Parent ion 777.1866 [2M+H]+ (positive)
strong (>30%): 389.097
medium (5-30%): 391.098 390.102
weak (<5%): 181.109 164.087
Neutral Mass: 388.0899
Formula: C18H21BrN4O
Smiles: Cc1nnc2n1CC(C(=O)NCC1(c3ccccc3Br)CC1)CC2
Instrument: Bruker timsTOF Pro 2
Collision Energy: stepped 20/40/60 eV
Ccs: 264.8
